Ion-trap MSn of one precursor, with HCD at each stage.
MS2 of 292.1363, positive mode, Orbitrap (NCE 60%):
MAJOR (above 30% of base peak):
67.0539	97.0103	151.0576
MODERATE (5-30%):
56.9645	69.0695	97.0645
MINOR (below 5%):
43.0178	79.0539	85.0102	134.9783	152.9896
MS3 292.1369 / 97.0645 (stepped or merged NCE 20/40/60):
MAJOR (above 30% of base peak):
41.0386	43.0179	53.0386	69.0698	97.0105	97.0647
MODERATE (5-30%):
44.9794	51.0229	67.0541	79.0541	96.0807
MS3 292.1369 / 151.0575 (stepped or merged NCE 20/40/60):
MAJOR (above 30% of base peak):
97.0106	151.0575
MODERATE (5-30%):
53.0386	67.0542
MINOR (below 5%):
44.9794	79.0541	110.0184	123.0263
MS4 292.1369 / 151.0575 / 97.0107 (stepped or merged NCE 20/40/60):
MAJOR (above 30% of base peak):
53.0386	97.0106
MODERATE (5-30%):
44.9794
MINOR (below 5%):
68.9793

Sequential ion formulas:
C16H22NO2S+, minus C10H13NOS gives C6H9O+
C16H22NO2S+, minus C7H11NO2 gives C9H11S+, minus C4H6 gives C5H5S+
1. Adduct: [M+H-H2O]+
2. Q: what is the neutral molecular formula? C16H23NO3S
3. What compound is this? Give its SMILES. O=C(NCC1(O)CCOCC1)C1(c2cccs2)CCCC1
